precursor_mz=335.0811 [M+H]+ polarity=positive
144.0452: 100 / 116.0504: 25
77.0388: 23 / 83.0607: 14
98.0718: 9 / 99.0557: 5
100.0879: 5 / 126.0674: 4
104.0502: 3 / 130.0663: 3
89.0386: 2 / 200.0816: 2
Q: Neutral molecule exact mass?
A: 334.0736
Q: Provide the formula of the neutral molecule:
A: C14H14N4O4S
Q: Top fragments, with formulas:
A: 144.0452 C9H6NO+; 116.0504 C8H6N+; 77.0388 C6H5+
Q: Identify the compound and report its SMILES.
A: CN(C)S(=O)(=O)Cc1noc(-c2cc(-c3ccccc3)no2)n1
Q: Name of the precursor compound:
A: N,N-dimethyl-1-[5-(3-phenyl-1,2-oxazol-5-yl)-1,2,4-oxadiazol-3-yl]methanesulfonamide
Q: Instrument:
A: Bruker timsTOF Pro 2
Q: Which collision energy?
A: 40 eV
Q: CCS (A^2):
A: 178.7
